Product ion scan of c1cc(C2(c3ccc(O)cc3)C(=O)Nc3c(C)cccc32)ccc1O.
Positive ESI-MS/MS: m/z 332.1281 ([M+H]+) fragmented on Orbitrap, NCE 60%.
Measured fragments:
strong (>30%): 210.0917 [C14H12NO+] 223.0632 [C14H9NO2+] 238.0868 [C15H12NO2+]
medium (5-30%): 165.0700 [C13H9+] 167.0731 182.0966 [C13H12N+] 183.0807 [C13H11O+] 192.0811 [C14H10N+] 195.0682 [C13H9NO+] 211.0757 [C14H11O2+] 221.0841 [C15H11NO+]
